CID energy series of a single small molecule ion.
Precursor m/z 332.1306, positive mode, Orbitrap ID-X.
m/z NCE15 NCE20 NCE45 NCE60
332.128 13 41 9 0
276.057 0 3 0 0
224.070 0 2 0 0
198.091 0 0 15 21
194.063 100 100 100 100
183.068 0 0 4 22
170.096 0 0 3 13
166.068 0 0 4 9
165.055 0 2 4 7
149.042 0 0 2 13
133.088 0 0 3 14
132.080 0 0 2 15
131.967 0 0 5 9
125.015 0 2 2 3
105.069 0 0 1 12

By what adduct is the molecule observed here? [M+H]+. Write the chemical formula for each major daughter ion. 194.063 C10H12NOS+, 149.042 C9H9S+. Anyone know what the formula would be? C18H21NO3S. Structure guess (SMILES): COc1cccc(C(=O)c2c(N)sc3c2CCC(C)C3)c1OC.
